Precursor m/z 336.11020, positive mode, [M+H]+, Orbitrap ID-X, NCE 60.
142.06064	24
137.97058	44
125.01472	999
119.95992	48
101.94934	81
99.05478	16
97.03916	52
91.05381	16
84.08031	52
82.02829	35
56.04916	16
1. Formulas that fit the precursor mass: C12H16F3N5OS (+0.5 ppm), C16H18ClN3O3 (-2.2 ppm), C8H20Cl2FN7O2 (-3.1 ppm), C10H23Cl2N3O5 (+4.3 ppm); 37 CHNOPSFCl formulas within 5 ppm
2. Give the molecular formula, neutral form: C16H18ClN3O3
3. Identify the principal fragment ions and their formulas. 125.01472 C7H6Cl+, 97.03916 C4H5N2O+, 84.08031 C5H10N+
4. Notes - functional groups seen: amide; benzene ring; pyrimidine; aryl chloride
5. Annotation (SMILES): CCCC(C(=O)NCc1cc(=O)[nH]c(=O)[nH]1)c1ccc(Cl)cc1
